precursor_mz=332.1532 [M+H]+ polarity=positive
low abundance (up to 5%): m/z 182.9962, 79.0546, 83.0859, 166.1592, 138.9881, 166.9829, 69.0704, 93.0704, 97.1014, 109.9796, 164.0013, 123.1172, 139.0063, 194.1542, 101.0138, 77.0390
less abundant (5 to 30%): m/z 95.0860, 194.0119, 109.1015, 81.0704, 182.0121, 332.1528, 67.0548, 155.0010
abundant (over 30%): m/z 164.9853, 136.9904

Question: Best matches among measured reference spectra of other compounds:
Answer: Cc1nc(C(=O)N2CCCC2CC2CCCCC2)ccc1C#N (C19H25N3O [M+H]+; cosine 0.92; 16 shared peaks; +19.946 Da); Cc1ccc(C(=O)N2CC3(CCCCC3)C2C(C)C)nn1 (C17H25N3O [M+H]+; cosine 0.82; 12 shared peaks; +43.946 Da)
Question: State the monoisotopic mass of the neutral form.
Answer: 331.1451
Question: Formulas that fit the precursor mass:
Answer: C18H22ClN3O (+2.4 ppm), C17H22N3O2P (+2.9 ppm), C11H27ClN3O4P (+9.5 ppm); 45 CHNOPSFCl formulas within 10 ppm
Question: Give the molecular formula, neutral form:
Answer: C18H22ClN3O
Question: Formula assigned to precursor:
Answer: C18H23ClN3O+
Question: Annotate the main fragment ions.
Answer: 194.0119 C8H5ClN3O+; 182.0121 C7H5ClN3O+; 164.9853 C7H2ClN2O+; 136.9904 C6H2ClN2+; 109.1015 C8H13+; 95.0860 C7H11+; 81.0704 C6H9+; 67.0548 C5H7+
Question: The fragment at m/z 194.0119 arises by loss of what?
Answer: C10H18
Question: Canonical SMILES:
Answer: C1CCN(C(=O)c2ncc(C#N)cc2Cl)CCC12CCCCC2
Question: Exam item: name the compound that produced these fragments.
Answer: 6-{9-azaspiro[5.6]dodecane-9-carbonyl}-5-chloropyridine-3-carbonitrile
Question: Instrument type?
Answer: Bruker timsTOF Pro 2
Question: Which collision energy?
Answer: 40 eV
Question: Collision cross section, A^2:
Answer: 181.7
